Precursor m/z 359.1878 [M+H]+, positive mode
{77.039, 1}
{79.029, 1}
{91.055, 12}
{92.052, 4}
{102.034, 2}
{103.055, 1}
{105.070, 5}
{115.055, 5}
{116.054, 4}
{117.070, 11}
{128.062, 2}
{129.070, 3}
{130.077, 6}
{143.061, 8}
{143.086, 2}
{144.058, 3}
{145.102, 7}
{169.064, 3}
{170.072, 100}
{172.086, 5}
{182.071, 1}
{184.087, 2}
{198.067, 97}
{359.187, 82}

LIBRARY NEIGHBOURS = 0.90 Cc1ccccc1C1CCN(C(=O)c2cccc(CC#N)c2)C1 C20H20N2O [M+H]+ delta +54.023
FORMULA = C22H22N4O
PRECURSOR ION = C22H23N4O+
FRAGMENTS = 198.067 C11H8N3O+, 170.072 C10H8N3+, 145.102 C11H13+, 143.061 C9H7N2+, 130.077 C10H10+, 117.070 C9H9+, 115.055 C9H7+, 91.055 C7H7+
DIAGNOSTIC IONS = 91.055 = benzyl/tropylium
SMILES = C1N(C(=O)c2cccc(Nc3ncccn3)c2)CC1(C)Cc1ccccc1
INSTRUMENT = Bruker timsTOF Pro 2
COLLISION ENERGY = stepped 20/40/60 eV
CCS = 184.8
